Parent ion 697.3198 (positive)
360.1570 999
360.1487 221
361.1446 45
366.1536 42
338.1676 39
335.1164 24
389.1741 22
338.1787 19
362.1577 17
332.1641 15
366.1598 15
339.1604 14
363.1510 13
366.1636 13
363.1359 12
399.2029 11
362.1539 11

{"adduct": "[2M+Na]+", "formula": "C17H19N7O", "instrument": "Bruker timsTOF Pro 2", "collision_energy": "20 eV", "ccs": "251.7"}
